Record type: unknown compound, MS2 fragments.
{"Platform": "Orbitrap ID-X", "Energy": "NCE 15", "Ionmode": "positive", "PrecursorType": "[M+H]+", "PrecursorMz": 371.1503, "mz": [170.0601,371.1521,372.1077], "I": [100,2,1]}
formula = C22H18N4O2
smiles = Cn1nc(-c2ccccc2NC(=O)c2ccc(-n3cccc3)cc2)ccc1=O
